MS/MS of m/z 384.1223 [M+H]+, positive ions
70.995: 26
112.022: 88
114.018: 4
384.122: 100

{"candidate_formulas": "C19H17F4NO3 (+1.5 ppm), C11H24F3N3O4S2 (-2.6 ppm), C15H16F3N7S (+2.7 ppm), C14H26ClF4NS2 (+4.9 ppm), C15H26ClNO6S (-5.0 ppm); 127 CHNOPSFCl formulas within 10 ppm", "formula": "C15H16F3N7S", "precursor_ion": "C15H17F3N7S+", "fragments": "112.022 C5H6NS+", "smiles": "Cc1nc(CN2CCN(c3ccc4nnc(C(F)(F)F)n4n3)CC2)cs1", "instrument": "Bruker timsTOF Pro 2", "collision_energy": "stepped 20/40/60 eV", "ccs": "189.1"}
